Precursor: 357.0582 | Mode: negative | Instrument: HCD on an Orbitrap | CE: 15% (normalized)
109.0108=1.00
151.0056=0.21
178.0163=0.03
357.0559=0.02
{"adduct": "[M-H]-", "formula": "C17H15ClN4OS", "smiles": "O=C(NCCSc1ccccc1)c1cc(-n2cnnc2)ccc1Cl"}
